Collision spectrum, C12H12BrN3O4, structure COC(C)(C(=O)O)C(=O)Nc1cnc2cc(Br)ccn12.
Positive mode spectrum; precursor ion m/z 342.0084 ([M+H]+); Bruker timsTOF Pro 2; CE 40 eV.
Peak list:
ion 211.9820: 100 / ion 237.9614: 29 / ion 184.9713: 23 / ion 196.9714: 17 / ion 298.0185: 7 / ion 239.9629: 5 / ion 281.9878: 5
CCS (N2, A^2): 168.6
